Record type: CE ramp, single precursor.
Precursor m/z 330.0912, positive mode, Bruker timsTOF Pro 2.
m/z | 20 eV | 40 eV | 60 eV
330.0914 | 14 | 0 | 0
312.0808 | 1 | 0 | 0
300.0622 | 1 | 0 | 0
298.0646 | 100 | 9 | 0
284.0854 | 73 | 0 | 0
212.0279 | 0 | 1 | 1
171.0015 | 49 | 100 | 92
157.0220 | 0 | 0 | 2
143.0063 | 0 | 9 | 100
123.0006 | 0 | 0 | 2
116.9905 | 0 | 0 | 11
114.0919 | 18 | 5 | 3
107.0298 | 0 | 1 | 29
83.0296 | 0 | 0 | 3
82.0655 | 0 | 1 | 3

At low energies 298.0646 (C14H14ClFNO3+) dominates the spectrum; 143.0063 (C7H5ClF+) does so at high energies.
{"adduct": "[M+H]+", "fragments": "298.0646 C14H14ClFNO3+, 284.0854 C14H16ClFNO2+, 171.0015 C8H5ClFO+, 143.0063 C7H5ClF+, 114.0919 C6H12NO+, 107.0298 C7H4F+", "formula": "C15H17ClFNO4", "smiles": "COCC1(C(=O)O)CCCN1C(=O)c1ccc(C)c(Cl)c1F"}
